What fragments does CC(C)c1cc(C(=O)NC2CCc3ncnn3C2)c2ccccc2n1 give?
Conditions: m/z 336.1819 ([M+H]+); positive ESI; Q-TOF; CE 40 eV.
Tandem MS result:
Dominant (over 30%)	122.072 [C6H8N3+], 170.097 [C12H12N+], 198.092 [C13H12NO+], 336.182 [C19H22N5O+]
Intermediate (5 to 30%)	128.051 [C9H6N+], 140.082, 155.074 [C11H9N+], 157.089 [C11H11N+], 172.113 [C12H14N+], 185.121, 186.129, 197.108 [C13H13N2+], 200.095, 215.119 [C13H15N2O+]
Minor (up to 5%)	95.061 [C5H7N2+], 156.080 [C11H10N+], 165.079 [C7H9N4O+], 227.119 [C14H15N2O+], 291.161, 308.188 [C18H22N5+]
